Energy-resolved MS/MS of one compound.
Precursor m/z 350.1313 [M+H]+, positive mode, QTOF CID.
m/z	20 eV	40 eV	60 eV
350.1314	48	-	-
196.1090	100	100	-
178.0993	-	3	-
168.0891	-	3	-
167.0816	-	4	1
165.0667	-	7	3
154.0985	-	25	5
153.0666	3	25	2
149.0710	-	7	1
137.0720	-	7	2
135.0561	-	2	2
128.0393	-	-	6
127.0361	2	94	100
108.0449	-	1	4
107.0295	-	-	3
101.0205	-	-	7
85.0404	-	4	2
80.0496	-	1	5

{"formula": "C17H17F2N3O3", "smiles": "Cc1nnc(C23COCC2CN(C(=O)Cc2cccc(F)c2F)C3)o1"}
